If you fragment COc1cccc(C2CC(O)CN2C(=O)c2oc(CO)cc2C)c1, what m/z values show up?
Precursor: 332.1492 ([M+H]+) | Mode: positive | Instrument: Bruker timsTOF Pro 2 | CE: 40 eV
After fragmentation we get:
{"peakList": [[139.0395, 100, "C7H7O3+"], [144.0575, 14, "C10H8O+"], [83.0497, 9, "C5H7O+"], [159.0813, 7, "C11H11O+"]]}
